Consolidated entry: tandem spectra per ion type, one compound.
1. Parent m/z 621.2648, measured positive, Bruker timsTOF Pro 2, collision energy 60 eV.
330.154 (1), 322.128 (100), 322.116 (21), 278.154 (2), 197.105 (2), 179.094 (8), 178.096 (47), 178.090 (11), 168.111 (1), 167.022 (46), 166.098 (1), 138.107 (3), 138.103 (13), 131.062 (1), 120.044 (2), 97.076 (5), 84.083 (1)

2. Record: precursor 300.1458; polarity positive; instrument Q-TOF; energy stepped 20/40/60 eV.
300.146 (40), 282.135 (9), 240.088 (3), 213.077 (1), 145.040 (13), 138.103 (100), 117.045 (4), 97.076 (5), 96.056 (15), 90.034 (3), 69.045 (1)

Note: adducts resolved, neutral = 299.1378 from 621.2648 as [2M+Na]+; 299.1385 from 300.1458 as [M+H]+.
1. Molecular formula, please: C15H17N5O2
2. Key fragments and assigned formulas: from the [2M+Na]+ precursor, 322.128 C15H17N5NaO2+, 167.022 C8H4N2NaO+, 138.103 C7H12N3+
3. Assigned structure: CCCn1c(C)nnc1COC(=O)c1cccc2cn[nH]c12
